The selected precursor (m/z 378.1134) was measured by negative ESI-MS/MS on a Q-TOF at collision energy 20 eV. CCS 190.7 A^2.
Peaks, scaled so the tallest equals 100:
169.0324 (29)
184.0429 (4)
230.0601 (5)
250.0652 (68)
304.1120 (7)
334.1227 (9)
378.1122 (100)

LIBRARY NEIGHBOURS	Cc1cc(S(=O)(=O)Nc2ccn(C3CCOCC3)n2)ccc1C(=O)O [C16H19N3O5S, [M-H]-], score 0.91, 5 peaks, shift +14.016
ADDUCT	[M-H]-
FORMULA	C17H21N3O5S
FRAGMENTS	334.1227 C16H20N3O3S-, 304.1120 C15H18N3O2S-, 250.0652 C11H12N3O2S-, 230.0601 C8H12N3O3S-, 169.0324 C8H9O2S-
NEUTRAL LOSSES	CO2 (carbon dioxide) to 334.1227
SMILES	CCc1ccc(S(=O)(=O)Nc2ccn(C3CCOCC3)n2)cc1C(=O)O
